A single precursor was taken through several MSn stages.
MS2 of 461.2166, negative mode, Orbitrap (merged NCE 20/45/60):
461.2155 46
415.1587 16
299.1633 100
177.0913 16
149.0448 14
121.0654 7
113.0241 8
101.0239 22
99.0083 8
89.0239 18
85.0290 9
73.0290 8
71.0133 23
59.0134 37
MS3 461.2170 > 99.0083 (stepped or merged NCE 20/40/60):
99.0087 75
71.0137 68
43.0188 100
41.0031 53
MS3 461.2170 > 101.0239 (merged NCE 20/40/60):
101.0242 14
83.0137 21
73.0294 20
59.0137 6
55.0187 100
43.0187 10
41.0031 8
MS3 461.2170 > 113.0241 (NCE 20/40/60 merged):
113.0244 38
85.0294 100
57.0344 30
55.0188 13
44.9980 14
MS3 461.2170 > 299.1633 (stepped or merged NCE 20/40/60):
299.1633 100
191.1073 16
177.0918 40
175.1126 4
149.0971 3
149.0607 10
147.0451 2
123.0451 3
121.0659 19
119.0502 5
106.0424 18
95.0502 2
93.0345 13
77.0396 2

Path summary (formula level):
C25H33O8- -(C21H30O5)-> C4H3O3-
C25H33O8- -(C21H28O5)-> C4H5O3-
C25H33O8- -(C20H28O5)-> C5H5O3-
C25H33O8- -(C6H10O5)-> C19H23O3-
adduct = [M-H]-
formula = C25H34O8
class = Linear diarylheptanoids
smiles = OCC1OC(OC(CCCCc2ccc(O)cc2)CCc2ccc(O)cc2)C(O)C(O)C1O
name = (2r,3r,4s,5s,6r)-2-[1,7-bis(4-hydroxyphenyl)heptan-3-yloxy]-6-(hydroxymethyl)oxane-3,4,5-triol
main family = Betulaceae
